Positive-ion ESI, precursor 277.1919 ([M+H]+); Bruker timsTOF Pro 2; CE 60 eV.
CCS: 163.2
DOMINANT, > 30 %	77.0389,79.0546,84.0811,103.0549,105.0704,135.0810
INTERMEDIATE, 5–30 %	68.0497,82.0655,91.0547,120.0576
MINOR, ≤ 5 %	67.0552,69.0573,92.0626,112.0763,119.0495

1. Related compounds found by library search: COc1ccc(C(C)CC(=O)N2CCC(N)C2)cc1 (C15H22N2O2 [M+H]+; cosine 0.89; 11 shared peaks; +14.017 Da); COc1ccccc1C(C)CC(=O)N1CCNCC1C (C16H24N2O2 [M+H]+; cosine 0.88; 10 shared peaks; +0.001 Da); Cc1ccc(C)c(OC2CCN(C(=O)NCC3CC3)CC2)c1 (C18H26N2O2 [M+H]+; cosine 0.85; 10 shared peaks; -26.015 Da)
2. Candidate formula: C16H24N2O2
3. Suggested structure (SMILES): C1NCCC1(C)C(=O)N(C)CCc1ccccc1OC
